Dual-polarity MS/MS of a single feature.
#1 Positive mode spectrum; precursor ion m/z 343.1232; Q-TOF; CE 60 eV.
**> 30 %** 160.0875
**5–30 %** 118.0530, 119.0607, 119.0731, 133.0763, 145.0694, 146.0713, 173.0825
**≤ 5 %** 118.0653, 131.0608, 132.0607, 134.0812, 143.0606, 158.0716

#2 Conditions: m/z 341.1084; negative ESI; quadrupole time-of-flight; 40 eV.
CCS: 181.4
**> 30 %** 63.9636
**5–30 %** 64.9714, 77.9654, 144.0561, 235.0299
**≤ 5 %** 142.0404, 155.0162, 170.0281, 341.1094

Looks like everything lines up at 342.1159 from 343.1232 as [M+H]+; 342.1157 from 341.1084 as [M-H]- neutral.
Formula: C17H18N4O2S
Fragments: from the [M-H]- precursor, 144.0561 C8H6N3-; 77.9654 NO2S-; 64.9714 HO2S-; 63.9636 O2S-
Smiles: CC(NS(=O)(=O)Cc1ccccc1)c1ccc(-n2cncn2)cc1
Name: 1-phenyl-N-{1-[4-(1H-1,2,4-triazol-1-yl)phenyl]ethyl}methanesulfonamide
